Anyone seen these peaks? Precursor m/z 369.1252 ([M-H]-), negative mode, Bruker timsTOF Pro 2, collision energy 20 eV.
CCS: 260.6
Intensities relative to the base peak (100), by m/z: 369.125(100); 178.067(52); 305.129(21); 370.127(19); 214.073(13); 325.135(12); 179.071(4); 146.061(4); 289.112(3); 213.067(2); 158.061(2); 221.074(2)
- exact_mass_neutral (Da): 370.1329
- Which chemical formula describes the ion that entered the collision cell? C20H18FN2O4-
- Top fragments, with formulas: 325.135 C19H18FN2O2-; 305.129 C19H17N2O2-; 214.073 C12H10N2O2-; 178.067 C10H9FNO-; 146.061 C9H8NO-
- Identify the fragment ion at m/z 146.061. C9H8NO-
- Losses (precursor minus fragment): CO2 (carbon dioxide) to 325.135
- Which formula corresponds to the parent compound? C20H19FN2O4
- What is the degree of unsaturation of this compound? 12
- What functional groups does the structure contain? carboxylic acid; amide; lactam; benzene ring; aryl fluoride
- Tentative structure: O=C(NC(Cc1ccccc1)C(=O)O)c1cc(N2CCCC2=O)ccc1F
